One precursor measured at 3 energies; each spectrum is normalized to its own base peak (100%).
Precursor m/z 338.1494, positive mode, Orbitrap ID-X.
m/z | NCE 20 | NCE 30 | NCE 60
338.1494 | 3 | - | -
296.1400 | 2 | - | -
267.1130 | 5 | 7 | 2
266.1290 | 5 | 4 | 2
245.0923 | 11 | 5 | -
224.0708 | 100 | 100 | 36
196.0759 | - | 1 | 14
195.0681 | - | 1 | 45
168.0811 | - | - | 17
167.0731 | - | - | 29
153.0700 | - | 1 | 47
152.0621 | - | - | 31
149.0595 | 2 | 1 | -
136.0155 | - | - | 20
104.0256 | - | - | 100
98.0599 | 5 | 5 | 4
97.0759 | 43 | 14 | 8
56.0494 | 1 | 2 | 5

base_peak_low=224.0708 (C14H10NO2+); base_peak_high=104.0256 (C7H4O+)
Question: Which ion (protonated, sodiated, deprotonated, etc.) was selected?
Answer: [M+H]+
Question: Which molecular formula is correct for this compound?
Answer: C19H19N3O3
Question: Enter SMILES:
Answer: c1cc(C(=O)N2CCNC(=O)CC2)ccc1C(=O)Nc1ccccc1
